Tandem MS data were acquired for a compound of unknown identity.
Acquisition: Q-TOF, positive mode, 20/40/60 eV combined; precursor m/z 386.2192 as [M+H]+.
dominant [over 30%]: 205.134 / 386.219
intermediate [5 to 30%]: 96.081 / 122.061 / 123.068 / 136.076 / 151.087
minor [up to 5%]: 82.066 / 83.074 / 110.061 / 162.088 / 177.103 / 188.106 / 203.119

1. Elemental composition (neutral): C20H27N5O3
2. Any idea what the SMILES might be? COc1ccnc(CN2CCCC(n3ncc(N4CCC(O)C4)cc3=O)C2)c1
